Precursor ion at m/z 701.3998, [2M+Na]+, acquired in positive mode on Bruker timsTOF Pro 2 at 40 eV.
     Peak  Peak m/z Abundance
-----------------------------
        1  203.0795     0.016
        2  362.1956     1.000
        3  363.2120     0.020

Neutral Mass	339.2059
Formula	C19H25N5O
Fragments	362.1956 C19H25N5NaO+
Rdbe	10
